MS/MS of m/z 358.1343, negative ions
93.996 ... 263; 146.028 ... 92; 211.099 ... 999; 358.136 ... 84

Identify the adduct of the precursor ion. [M-H]-. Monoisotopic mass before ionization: 359.1416. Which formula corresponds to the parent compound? C17H21N5O2S. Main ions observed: 211.099 C12H11N4-, 146.028 C5H8NO2S-, 93.996 CH4NO2S-. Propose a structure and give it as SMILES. CS(=O)(=O)NC1CC(Nc2nc(-c3cccnc3)nc3c2CCC3)C1. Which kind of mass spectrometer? Orbitrap ID-X. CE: NCE 20%.
